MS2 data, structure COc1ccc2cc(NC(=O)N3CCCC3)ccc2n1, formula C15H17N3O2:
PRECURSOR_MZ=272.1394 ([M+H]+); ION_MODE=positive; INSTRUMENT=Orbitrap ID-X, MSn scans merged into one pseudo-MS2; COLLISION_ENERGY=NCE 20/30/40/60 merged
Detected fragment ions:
201.0659: 100
186.0424: 38
169.0396: 26
187.0502: 21
158.0474: 18
114.0338: 17
141.0447: 16
130.0525: 16
272.1398: 10
129.0446: 10
103.0416: 8
159.0553: 4
88.0181: 3
147.0916: 3
132.0444: 2
72.0806: 2
63.0229: 2
79.0416: 2
